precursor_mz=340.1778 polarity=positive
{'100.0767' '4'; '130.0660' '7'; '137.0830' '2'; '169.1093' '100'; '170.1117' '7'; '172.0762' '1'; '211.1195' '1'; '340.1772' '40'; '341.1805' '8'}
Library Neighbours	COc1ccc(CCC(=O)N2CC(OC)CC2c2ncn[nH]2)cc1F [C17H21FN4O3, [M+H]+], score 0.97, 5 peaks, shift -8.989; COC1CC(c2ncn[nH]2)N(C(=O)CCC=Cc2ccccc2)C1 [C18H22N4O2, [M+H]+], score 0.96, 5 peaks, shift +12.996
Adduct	[M+H]+
Neutral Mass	339.1695
Formula	C18H21N5O2
Fragments	169.1093 C7H13N4O+, 130.0660 C9H8N+, 100.0767 C5H10NO+
Diagnostic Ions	130.0660 = indolylmethyl (quinolinium)
Smiles	c1n[nH]c(C2CC(OC)CN2C(=O)CCc2c[nH]c3ccccc23)n1
Instrument	Bruker timsTOF Pro 2
Collision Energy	20 eV
Ccs	172.9
